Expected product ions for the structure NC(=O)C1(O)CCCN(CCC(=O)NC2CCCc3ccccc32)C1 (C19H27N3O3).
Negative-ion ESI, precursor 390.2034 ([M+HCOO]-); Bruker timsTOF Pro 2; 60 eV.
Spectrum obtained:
80.0493=9[C5H6N-] 98.0605=30[C5H8NO-] 143.0825=100[C6H11N2O2-]
